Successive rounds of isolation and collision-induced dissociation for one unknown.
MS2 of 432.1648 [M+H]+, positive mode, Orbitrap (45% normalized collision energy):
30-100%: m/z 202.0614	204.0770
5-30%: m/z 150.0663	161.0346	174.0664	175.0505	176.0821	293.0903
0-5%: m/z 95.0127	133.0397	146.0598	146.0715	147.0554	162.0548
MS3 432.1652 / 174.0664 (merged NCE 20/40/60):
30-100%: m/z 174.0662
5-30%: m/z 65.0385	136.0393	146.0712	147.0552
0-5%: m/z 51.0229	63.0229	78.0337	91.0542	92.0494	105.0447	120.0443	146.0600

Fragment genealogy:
C21H21F3N5O2+, minus C12H13F3N2O gives C9H8N3O+
1. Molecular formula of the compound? C21H20F3N5O2
2. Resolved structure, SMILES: Cn1cc(-n2cc(C(=O)N3CCN(c4cccc(C(F)(F)F)c4)CC3)ccc2=O)cn1
